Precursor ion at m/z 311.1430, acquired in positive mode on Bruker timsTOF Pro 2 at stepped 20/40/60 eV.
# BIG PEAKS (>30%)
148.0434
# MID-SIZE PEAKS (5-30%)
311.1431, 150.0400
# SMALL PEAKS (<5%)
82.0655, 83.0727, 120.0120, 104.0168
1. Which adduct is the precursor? [M+H]+
2. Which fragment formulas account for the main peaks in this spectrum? 148.0434 C5H10NO2S+; 82.0655 C5H8N+
3. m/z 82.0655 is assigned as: C5H8N+
4. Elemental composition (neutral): C15H22N2O3S
5. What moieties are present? amide, sulfone, tertiary amine, benzene ring
6. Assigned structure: CCN(C(=O)CN1CCS(=O)(=O)CC1)c1cccc(C)c1
7. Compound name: 2-(1,1-dioxo-1lambda6-thiomorpholin-4-yl)-N-ethyl-N-(3-methylphenyl)acetamide
